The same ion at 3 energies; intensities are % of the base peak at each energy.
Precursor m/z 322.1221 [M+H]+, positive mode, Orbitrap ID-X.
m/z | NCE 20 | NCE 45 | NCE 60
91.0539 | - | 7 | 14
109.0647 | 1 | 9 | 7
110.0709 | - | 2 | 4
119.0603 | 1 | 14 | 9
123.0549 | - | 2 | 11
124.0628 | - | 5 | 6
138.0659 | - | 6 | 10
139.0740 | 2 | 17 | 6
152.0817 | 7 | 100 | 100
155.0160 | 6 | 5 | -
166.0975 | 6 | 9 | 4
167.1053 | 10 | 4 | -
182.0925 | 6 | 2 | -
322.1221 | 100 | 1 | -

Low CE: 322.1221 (C15H20N3O3S+) most intense. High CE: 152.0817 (C7H10N3O+) most intense.
What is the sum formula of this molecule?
C15H19N3O3S
Give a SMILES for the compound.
CCN(c1nc(C)cc(OC)n1)S(=O)(=O)c1ccc(C)cc1
